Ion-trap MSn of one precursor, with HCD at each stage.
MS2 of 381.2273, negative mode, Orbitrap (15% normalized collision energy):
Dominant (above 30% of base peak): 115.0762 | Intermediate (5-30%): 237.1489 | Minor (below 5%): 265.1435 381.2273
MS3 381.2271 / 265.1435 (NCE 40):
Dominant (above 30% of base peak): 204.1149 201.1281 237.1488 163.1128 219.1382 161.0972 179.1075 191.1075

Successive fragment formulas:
C21H33O6-, minus C6H12O2 gives C15H21O4-
1. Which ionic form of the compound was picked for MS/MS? [M-H]-
2. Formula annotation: C21H34O6
3. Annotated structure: CCCCCC(=O)OC1C=C2COC(O)C2(O)C2(C)C(O)CCC(C)(C)C12
